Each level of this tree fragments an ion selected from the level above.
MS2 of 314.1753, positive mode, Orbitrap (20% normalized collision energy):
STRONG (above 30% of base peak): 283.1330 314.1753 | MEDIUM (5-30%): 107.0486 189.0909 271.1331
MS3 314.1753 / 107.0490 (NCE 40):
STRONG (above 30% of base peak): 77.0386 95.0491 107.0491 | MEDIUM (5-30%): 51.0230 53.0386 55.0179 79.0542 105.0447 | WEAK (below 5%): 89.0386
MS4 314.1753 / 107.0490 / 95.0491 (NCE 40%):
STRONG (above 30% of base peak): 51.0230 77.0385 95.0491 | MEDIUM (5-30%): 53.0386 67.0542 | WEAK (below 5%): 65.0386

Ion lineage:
C19H24NO3+, minus C12H17NO2 gives C7H7O+, minus C gives C6H7O+
State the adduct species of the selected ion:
[M+H]+
State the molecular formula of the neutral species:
C19H23NO3
State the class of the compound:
Isoquinolines and derivatives / Benzylisoquinolines
Compound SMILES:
COc1cc2c(cc1OC)C(Cc1ccc(O)cc1)N(C)CC2
Annotated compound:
Armepavine
Documented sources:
Nelumbo nucifera, Berberis integerrima, among others
